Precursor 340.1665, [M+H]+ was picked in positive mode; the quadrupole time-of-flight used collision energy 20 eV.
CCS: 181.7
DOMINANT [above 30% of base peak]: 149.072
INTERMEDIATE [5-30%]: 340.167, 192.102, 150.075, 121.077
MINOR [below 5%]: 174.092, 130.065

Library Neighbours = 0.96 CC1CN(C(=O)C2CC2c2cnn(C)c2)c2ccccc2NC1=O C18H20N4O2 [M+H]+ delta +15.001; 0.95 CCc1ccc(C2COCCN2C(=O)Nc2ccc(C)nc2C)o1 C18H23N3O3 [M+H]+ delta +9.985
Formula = C19H21N3O3
Fragments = 192.102 C11H14NO2+, 174.092 C11H12NO+, 149.072 C8H9N2O+, 121.077 C7H9N2+
Rdbe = 11
Smiles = Cn1cc(C2CC2C(=O)N2CCC(CC(=O)O)c3ccccc32)cn1
Name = 2-{1-[2-(1-methyl-1H-pyrazol-4-yl)cyclopropanecarbonyl]-1,2,3,4-tetrahydroquinolin-4-yl}acetic acid
